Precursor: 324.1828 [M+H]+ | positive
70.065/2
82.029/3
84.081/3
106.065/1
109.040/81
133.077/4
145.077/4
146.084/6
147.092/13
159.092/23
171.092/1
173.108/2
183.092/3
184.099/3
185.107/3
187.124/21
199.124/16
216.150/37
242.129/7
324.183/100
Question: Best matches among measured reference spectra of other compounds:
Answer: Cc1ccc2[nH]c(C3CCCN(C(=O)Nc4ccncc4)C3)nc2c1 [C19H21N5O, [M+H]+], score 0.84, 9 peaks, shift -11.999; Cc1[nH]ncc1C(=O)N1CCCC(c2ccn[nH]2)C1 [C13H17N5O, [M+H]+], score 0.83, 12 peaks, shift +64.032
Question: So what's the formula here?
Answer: C18H21N5O
Question: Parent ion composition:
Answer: C18H22N5O+
Question: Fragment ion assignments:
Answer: 242.129 C14H16N3O+; 216.150 C13H18N3+; 199.124 C13H15N2+; 187.124 C12H15N2+; 159.092 C10H11N2+; 147.092 C9H11N2+; 146.084 C9H10N2+; 109.040 C5H5N2O+
Question: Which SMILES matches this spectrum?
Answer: Cc1ccc2[nH]c(C3CCCN(C(=O)c4cn[nH]c4C)C3)nc2c1
Question: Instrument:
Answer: Bruker timsTOF Pro 2
Question: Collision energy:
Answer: stepped 20/40/60 eV
Question: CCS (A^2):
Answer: 178.7
